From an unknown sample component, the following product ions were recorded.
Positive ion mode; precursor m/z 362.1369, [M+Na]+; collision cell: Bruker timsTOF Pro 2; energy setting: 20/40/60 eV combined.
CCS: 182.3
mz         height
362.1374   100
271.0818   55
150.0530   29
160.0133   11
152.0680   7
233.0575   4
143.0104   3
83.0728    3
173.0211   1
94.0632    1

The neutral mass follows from [M+Na]+ as 362.1369 - 22.9892 = 339.1477 Da.
At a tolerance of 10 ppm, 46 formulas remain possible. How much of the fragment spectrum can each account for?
C17H22FNO5 -1.5 ppm, 97%
C13H18F5N5 -1.6 ppm, 99%
C20H21NO4 +1.8 ppm, 100%
Formula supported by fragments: C20H21NO4, +1.8 ppm, RDBE 11.
Here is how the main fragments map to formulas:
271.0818 C13H14NNaO4+, loss of C7H7
233.0575 C14H10NaO2+, loss of C6H11NO2
160.0133 C7H5NaO3+, loss of C13H16NO
152.0680 C6H11NNaO2+, loss of C14H10O2
150.0530 C6H9NNaO2+, loss of C14H12O2
Substructures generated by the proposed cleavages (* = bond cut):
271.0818 *Oc1ccccc1C(=O)OCC(=O)N1CCCC1
233.0575 *C(=O)c1ccccc1OCc1ccccc1
160.0133 *OC(=O)c1ccccc1O*
152.0680 *OCC(=O)N1CCCC1
The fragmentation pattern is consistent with O=C(OCC(=O)N1CCCC1)c1ccccc1OCc1ccccc1, formula C20H21NO4.
